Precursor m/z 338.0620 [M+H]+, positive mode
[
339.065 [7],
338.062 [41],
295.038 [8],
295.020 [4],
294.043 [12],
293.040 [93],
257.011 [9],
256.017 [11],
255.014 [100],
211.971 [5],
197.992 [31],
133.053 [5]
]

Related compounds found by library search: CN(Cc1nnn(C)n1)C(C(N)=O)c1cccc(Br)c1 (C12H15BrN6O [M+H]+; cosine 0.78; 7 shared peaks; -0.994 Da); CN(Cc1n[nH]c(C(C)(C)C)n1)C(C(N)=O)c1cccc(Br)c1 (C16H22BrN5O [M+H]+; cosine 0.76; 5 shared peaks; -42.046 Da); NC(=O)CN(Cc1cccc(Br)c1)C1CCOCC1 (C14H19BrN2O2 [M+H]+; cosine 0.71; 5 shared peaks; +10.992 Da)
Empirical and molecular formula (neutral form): C13H16BrN5O
Identify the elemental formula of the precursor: C13H17BrN5O+
Which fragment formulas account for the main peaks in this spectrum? 293.040 C12H14BrN4+, 255.014 C10H12BrN2O+, 211.971 C8H7BrNO+, 197.992 C8H9BrN+
Structure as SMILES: c1ccc(C(C(N)=O)N(C)Cc2ncnn2C)cc1Br
Which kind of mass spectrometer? Bruker timsTOF Pro 2
Collision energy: 20 eV
Collision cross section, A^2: 166.7
